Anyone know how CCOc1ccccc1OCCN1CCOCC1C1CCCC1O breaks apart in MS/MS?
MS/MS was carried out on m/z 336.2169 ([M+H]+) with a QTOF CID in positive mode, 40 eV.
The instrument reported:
strong (>30%): 112.0766 [C6H10NO+] 114.0920 [C6H12NO+] 137.0603 [C8H9O2+] 250.1444 [C14H20NO3+]
medium (5-30%): 86.0613 [C4H8NO+] 93.0710 [C7H9+] 198.1495 [C11H20NO2+] 208.1335 [C12H18NO2+]
